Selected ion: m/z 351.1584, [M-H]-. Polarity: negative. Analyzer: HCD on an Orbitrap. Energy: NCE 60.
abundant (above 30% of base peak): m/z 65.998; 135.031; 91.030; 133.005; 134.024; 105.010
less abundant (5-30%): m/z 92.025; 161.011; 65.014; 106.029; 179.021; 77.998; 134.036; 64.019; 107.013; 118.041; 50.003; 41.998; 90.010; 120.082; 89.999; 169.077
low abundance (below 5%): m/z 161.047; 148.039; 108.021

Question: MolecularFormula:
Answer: C18H20N6O2
Question: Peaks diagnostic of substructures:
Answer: 41.998 = cyanate
Question: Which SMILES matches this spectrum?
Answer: Cc1cccc(N2CCN(C(=O)c3[nH]nc4c(=O)[nH]cnc34)CC2)c1C
